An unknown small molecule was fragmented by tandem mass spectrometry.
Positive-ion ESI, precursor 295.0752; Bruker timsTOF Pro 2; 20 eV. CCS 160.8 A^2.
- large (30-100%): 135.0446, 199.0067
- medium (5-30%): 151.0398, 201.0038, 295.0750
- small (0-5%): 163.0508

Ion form [M+H]+; neutral M computed as 295.0752 - 1.0073 = 294.0679.
Even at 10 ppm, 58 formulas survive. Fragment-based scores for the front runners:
C13H14N2O4S +1.7 ppm, 100%
C10H15FN2O5S -2.2 ppm, 100%
C11H11FN6OS -6.7 ppm, 100%
Parsimony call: C13H14N2O4S (+1.7 ppm, RDBE 8) beats C10H15FN2O5S, which covers the fragments equally but needs more heteroatom kinds.
Annotated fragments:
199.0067 C8H7O4S+, loss of C5H8N2
135.0446 C8H7O2+, loss of C5H8N2O2S
Assign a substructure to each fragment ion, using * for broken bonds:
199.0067 *S(=O)(=O)c1ccc2c(c1)OCCO2
135.0446 *c1ccc2c(c1)OCCO2
The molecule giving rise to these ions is Cc1cc(C)n(S(=O)(=O)c2ccc3c(c2)OCCO3)n1 (C13H14N2O4S).
